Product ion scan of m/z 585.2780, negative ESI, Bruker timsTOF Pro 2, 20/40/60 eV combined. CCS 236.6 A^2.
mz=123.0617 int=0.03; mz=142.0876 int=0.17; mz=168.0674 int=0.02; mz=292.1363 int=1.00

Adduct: [2M-H]-
Formula: C16H20FNO3
Groups: carboxylic acid, amide, benzene ring, aryl fluoride
Smiles: Cc1ccc(F)c(CC(=O)NC2CCC(C(=O)O)CC2)c1
